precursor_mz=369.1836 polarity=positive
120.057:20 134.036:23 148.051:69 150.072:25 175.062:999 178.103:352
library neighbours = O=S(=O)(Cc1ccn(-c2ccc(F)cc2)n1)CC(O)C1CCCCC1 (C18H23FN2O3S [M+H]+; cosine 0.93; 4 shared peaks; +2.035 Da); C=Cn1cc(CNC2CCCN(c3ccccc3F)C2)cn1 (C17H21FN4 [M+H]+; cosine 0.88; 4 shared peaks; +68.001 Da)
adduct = [M+H]+
neutral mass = 368.1761
formula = C19H21FN6O
fragments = 178.103 C11H13FN+, 175.062 C8H7N4O+, 148.051 C7H6N3O+
smiles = Cn1cc(-c2n[nH]cc2C(=O)NC2CCCN(c3cccc(F)c3)C2)cn1
instrument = Bruker timsTOF Pro 2
collision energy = 40 eV
ccs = 190.1
